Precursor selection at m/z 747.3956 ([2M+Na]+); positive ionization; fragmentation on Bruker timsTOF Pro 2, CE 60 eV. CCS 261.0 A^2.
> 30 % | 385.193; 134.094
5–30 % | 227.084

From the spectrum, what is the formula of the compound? C20H30N2O2S. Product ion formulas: 134.094 C7H13NNa+. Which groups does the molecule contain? sulfonamide; benzene ring; piperidine. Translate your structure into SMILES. CC1CC(C)CN(S(=O)(=O)N2CC3CCCCC32c2ccccc2)C1.
